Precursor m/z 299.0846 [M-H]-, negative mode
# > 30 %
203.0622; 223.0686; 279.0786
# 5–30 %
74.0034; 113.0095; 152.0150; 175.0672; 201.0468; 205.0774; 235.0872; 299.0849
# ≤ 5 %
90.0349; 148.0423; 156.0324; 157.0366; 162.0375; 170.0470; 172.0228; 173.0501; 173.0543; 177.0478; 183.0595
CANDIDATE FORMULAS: C13H14F2N2O4 (-1.0 ppm), C14H18FO4P (-2.7 ppm), C11H19F3N2S2 (-7.7 ppm); 49 CHNOPSFCl formulas within 10 ppm
FORMULA: C13H14F2N2O4
FRAGMENTS: 279.0786 C13H12FN2O4-; 223.0686 C11H9F2N2O-; 205.0774 C11H10FN2O-; 203.0622 C11H8FN2O-; 201.0468 C11H6FN2O-
SMILES: COCC1(C(=O)O)CCCN1C(=O)c1ncc(F)cc1F
INSTRUMENT: Bruker timsTOF Pro 2
COLLISION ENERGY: 20/40/60 eV combined
CCS: 170.0
